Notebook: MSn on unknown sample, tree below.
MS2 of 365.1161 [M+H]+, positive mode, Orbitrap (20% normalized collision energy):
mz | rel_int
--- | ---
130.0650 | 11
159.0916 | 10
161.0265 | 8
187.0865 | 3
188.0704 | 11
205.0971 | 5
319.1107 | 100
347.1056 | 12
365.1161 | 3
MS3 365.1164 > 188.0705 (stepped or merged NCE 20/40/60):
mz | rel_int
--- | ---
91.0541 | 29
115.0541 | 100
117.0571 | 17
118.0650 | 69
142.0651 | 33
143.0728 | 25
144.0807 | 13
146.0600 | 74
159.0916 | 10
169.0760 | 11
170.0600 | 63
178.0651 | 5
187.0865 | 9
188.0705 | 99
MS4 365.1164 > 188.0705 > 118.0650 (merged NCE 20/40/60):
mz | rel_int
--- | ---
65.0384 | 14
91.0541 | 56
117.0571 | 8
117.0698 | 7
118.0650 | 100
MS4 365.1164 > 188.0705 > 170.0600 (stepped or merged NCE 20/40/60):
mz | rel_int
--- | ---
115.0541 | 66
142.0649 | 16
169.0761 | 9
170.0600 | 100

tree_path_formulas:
C17H21N2O5S+ -(C6H11NO3S)-> C11H10NO2+ -(C3H2O2)-> C8H8N+
C17H21N2O5S+ -(C6H11NO3S)-> C11H10NO2+ -(H2O)-> C11H8NO+
- MolecularFormula: C17H20N2O5S
- Any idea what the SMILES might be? O=C(O)C(Cc1c[nH]c2ccccc12)NC(=O)CC1CCS(=O)(=O)C1
